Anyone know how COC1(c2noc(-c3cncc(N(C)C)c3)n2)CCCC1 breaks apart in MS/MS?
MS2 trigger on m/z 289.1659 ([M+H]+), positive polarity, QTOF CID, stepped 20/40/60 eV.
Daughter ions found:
large, 30-100%:
191.094 [C9H11N4O+]
medium, 5-30%:
121.077 [C7H9N2+], 122.084 [C7H10N2+]
small, 0-5%:
99.081 [C6H11O+], 107.061 [C6H7N2+], 123.092 [C7H11N2+], 148.088, 149.073 [C8H9N2O+], 175.062 [C8H7N4O+], 289.166 [C15H21N4O2+]
CCS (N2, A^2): 177.9
